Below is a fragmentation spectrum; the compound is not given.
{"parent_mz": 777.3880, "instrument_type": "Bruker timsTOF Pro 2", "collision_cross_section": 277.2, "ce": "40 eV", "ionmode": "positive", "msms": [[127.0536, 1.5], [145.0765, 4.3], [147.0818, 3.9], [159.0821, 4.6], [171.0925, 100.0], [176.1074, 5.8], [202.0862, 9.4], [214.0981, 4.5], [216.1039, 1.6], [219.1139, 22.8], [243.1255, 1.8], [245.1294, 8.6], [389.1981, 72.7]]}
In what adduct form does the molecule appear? [2M+H]+. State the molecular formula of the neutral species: C23H24N4O2. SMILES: CC(NC(=O)N1CC=C(c2ccc(O)cc2)CC1)c1ccc(-n2cccn2)cc1. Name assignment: 4-(4-hydroxyphenyl)-N-{1-[4-(1H-pyrazol-1-yl)phenyl]ethyl}-1,2,3,6-tetrahydropyridine-1-carboxamide.
